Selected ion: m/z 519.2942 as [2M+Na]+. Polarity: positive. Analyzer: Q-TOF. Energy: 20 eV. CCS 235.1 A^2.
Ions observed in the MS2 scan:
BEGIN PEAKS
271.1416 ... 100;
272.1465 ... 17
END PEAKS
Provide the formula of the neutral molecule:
C14H20N2O2
